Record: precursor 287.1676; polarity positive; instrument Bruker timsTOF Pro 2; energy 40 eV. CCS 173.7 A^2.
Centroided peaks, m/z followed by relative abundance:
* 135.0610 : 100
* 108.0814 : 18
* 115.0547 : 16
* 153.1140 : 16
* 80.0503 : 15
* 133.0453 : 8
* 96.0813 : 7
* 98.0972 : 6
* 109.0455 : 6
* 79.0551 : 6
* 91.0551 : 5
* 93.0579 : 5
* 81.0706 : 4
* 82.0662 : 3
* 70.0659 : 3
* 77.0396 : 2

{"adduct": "[M+H]+", "neutral_mass": "286.1594", "precursor_ion": "C16H20FN4+", "fragments": "153.1140 C7H13N4+; 135.0610 C9H8F+; 115.0547 C9H7+", "formula": "C16H19FN4", "groups": "secondary amine; benzene ring; piperidine; aryl fluoride", "smiles": "Fc1cccc2c1CCC2n1cc(C2CCCNC2)nn1"}
